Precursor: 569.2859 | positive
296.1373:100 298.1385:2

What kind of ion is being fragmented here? [2M+Na]+. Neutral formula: C15H19N3O2. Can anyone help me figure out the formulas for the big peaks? 296.1373 C15H19N3NaO2+. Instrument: Bruker timsTOF Pro 2. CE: 40 eV. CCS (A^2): 230.6.
